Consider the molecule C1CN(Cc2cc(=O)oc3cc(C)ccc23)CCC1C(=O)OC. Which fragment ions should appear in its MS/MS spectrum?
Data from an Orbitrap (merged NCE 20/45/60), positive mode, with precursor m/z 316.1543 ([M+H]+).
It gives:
High (> 30 %): [316.1538 [C18H22NO4+]]
Mid (5–30 %): [82.0649 [C5H8N+]; 113.0595 [C6H9O2+]; 142.0862 [C7H12NO2+]; 145.0647 [C10H9O+]; 156.1018 [C8H14NO2+]; 161.0597 [C10H9O2+]; 256.1333 [C16H18NO2+]; 284.1282 [C17H18NO3+]]
Low (≤ 5 %): [55.0540 [C4H7+]; 56.0493 [C3H6N+]; 81.0332 [C5H5O+]; 84.0805 [C5H10N+]; 117.0696 [C9H9+]; 119.0854; 129.0697 [C10H9+]; 147.0804 [C10H11O+]; 173.0599 [C11H9O2+]; 175.0755 [C11H11O2+]; 226.1230 [C15H16NO+]]
